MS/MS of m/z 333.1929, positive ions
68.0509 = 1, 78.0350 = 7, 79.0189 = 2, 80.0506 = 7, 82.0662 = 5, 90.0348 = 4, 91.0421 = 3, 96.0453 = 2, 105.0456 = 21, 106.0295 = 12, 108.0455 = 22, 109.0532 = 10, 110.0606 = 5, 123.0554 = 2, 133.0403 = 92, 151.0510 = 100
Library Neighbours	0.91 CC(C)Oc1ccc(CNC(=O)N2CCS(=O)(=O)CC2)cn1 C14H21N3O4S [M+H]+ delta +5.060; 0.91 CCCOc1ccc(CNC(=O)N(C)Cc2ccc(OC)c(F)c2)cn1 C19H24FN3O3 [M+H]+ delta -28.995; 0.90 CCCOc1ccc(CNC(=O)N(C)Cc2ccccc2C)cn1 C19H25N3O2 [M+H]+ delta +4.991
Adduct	[M+H]+
Formula	C17H24N4O3
Smiles	CCCOc1ccc(CNC(=O)N(C)Cc2c(C)noc2C)cn1
Instrument	Bruker timsTOF Pro 2
Collision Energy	60 eV
Ccs	173.4
